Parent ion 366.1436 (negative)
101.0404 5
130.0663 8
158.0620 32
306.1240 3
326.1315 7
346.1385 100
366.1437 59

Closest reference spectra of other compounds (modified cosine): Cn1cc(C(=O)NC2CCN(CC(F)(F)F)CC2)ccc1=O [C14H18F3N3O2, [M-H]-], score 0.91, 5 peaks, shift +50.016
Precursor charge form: [M-H]-
Molecular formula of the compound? C18H20F3N3O2
Note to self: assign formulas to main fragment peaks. 346.1385 C18H18F2N3O2-; 326.1315 C18H17FN3O2-; 130.0663 C9H8N-
What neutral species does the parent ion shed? FH (hydrogen fluoride) to 346.1385
Best-matching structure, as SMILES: Cn1cc(C(=O)NC2CCCN(CC(F)(F)F)C2)c2ccccc2c1=O
MS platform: Bruker timsTOF Pro 2
Collision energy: stepped 20/40/60 eV
Collision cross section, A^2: 187.3
